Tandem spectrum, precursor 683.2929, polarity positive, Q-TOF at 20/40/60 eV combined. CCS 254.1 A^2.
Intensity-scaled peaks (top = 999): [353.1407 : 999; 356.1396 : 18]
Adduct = [2M+Na]+
Neutral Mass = 330.1514
Formula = C17H22N4OS
Fragments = 353.1407 C17H22N4NaOS+
Rdbe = 9
